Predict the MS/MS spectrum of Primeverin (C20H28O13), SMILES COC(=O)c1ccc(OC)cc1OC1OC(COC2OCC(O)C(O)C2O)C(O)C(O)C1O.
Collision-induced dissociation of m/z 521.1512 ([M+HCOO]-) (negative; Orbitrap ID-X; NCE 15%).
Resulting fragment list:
293.0862   100 [C11H17O9-]
191.0554   4 [C7H11O6-]
181.0501   4 [C9H9O4-]
149.0451   16 [C5H9O5-]
131.0345   7 [C5H7O4-]
125.0239   7 [C6H5O3-]
89.0240   13 [C3H5O3-]
71.0134   4 [C3H3O2-]
